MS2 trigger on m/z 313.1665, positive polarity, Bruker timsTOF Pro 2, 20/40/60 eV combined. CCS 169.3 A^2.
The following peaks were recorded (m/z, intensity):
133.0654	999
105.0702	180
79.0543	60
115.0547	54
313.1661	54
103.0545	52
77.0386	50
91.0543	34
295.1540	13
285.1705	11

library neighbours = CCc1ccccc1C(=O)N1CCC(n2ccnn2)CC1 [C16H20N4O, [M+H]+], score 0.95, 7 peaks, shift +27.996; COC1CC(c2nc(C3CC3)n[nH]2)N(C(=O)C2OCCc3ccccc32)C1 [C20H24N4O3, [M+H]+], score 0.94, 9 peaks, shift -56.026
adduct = [M+H]+
neutral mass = 312.1586
formula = C17H20N4O2
fragments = 133.0654 C9H9O+; 105.0702 C8H9+; 79.0543 C6H7+
rdbe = 10
smiles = C1Cc2ccccc2C(C(=O)N2CCCCC2c2nc[nH]n2)O1
